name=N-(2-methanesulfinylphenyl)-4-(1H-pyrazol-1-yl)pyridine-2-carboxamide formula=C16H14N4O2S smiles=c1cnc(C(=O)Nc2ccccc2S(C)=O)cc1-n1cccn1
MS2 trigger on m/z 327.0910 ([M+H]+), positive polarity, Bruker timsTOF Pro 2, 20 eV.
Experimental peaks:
# big peaks, above 30% of base peak
138.0375 [C7H8NS+]; 327.0913 [C16H15N4O2S+]; 312.0679 [C15H12N4O2S+]
# mid-size peaks, 5-30%
94.0655 [C6H8N+]; 144.0560 [C8H6N3+]; 172.0509 [C9H6N3O+]; 309.0808 [C16H13N4OS+]; 264.1010 [C15H12N4O+]; 190.0613
# small peaks, below 5%
263.0928 [C15H11N4O+]
Ion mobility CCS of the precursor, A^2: 171.0
